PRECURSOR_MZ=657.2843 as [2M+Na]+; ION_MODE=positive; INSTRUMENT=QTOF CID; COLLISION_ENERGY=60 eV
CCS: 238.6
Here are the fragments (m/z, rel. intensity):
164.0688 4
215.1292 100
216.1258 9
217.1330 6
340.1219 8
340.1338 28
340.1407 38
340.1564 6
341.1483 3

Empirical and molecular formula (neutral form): C13H18F3N5O
Enter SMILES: O=C(NCC(F)(F)F)N1CCCC(c2nncn2C2CC2)C1
